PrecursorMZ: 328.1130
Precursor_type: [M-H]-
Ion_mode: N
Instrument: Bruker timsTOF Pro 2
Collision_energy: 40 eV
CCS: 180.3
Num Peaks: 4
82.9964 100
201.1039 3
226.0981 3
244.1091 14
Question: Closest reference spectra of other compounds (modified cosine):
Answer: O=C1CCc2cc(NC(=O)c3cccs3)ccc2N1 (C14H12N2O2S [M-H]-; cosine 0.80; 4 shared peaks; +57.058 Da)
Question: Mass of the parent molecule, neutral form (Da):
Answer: 329.1198
Question: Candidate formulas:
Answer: C12H22F2NO5P (-0.3 ppm), C17H19N3O2S (+1.5 ppm), C12H25FNO4PS (-7.0 ppm), C12H17F2N7S (-9.6 ppm); 52 CHNOPSFCl formulas within 10 ppm
Question: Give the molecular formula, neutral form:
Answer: C17H19N3O2S
Question: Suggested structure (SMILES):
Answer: NC(=O)c1ccc(N2CCCCC2)c(NC(=O)c2cccs2)c1
